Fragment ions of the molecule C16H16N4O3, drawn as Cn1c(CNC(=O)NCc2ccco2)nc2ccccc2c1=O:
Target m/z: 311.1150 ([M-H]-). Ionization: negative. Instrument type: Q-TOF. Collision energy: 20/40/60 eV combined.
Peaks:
strong (>30%): 159.057 [C9H7N2O-] 188.083 [C10H10N3O-]
medium (5-30%): 102.035
weak (<5%): 214.061 [C11H8N3O2-]
Ion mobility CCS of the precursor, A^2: 172.4
